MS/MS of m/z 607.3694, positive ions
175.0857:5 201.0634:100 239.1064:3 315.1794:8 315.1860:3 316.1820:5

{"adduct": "[2M+Na]+", "formula": "C15H24N4O2", "smiles": "Cc1ccc(CNC(=O)NCC2CCCNC2)c(=O)n1C", "instrument": "Bruker timsTOF Pro 2", "collision_energy": "60 eV", "ccs": "249.2"}
